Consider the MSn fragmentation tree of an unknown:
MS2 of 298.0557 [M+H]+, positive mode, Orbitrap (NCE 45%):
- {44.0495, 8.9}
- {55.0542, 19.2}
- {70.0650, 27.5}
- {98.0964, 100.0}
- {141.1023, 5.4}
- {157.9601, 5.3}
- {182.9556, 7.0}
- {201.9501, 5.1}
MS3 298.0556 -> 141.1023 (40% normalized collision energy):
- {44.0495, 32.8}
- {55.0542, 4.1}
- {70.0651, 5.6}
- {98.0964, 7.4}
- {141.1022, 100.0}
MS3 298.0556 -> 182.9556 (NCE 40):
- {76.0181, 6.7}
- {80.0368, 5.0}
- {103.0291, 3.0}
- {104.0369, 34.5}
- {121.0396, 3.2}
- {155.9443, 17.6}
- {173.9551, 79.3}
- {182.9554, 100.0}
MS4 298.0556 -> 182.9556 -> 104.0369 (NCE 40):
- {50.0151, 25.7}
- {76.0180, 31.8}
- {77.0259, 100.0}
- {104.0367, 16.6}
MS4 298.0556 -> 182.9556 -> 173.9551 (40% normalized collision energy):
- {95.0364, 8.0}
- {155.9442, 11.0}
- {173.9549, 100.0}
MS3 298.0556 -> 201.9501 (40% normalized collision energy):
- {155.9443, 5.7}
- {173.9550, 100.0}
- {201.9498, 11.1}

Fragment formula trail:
C12H17BrN3O+ -(C5H4BrN)-> C7H13N2O+
C12H17BrN3O+ -(C6H13NO)-> C6H4BrN2+ -(Br)-> C6H4N2+
Q: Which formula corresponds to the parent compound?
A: C12H16BrN3O
Q: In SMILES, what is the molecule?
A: CN1CCC(NC(=O)c2ncccc2Br)CC1
